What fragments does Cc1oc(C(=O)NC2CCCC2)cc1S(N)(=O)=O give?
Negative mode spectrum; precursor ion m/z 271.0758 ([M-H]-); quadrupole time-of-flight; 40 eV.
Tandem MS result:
strong (>30%): 79.9816 [H2NO2S-]
medium (5-30%): 77.9654 [NO2S-] 81.0341 [C5H5O-]
weak (<5%): 61.9707 [NOS-] 63.9630 [O2S-] 122.0257 [C6H4NO2-]
CCS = 172.4
